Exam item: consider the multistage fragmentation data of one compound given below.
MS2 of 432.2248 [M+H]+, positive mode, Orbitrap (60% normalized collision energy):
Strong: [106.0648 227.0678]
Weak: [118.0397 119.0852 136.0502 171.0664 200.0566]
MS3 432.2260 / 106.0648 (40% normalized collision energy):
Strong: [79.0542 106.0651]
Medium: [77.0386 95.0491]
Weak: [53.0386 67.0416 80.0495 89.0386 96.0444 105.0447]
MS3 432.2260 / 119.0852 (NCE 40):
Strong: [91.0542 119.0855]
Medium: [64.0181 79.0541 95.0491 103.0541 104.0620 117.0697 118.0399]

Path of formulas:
C22H26N9O+, minus C15H18N8O gives C7H8N+
Which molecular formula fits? C22H25N9O. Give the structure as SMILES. CN1CCN(Cc2ccc(NC(=O)c3[nH]ncc3Nc3ncnc4[nH]ccc34)cc2)CC1.
